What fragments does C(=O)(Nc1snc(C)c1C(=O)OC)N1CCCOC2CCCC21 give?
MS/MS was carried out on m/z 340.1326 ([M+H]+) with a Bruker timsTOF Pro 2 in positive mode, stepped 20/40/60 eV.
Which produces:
340.133:100 310.106:3 308.107:36 224.049:8 199.018:18 196.018:14 168.103:4 166.991:9 142.123:5 141.012:7 140.107:6 139.981:3 85.065:11 84.044:11 67.054:6
